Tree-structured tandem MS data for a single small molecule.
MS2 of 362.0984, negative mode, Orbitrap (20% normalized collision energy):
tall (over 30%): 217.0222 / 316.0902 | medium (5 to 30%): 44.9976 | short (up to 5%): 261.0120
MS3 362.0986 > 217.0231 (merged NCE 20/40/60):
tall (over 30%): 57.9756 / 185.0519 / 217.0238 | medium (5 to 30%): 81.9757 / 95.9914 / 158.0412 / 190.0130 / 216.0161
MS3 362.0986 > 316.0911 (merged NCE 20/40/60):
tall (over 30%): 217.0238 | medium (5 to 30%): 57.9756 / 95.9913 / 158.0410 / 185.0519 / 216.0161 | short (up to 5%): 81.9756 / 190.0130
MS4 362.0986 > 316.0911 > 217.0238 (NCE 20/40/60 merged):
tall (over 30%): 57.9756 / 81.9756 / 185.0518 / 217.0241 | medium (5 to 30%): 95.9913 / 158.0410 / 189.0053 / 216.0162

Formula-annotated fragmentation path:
C17H17FN3O3S- -(C6H11NO3)-> C11H6FN2S-
C17H17FN3O3S- -(CH2O2)-> C16H15FN3OS- -(C5H9NO)-> C11H6FN2S-
Adduct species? [M+HCOO]-. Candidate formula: C16H16FN3OS. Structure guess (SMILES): CC(C)(C)NC(=O)c1csc2nc(-c3ccc(F)cc3)cn12.
